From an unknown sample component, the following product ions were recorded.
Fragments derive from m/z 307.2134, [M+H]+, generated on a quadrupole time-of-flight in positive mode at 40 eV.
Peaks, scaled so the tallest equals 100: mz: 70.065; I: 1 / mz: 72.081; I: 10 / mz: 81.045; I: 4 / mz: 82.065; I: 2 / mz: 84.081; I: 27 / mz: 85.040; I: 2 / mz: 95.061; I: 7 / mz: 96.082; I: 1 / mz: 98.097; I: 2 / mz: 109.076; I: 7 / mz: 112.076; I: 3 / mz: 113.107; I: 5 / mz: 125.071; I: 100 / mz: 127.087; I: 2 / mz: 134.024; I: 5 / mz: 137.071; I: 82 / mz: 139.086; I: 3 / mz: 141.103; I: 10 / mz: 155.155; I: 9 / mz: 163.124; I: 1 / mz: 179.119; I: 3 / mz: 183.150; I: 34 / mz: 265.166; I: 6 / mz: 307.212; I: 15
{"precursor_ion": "C16H27N4O2+", "formula": "C16H26N4O2", "smiles": "N1(Cc2cnc3n2CCOC3)CC(=O)N(C(C)C)C(C)(C)C1"}
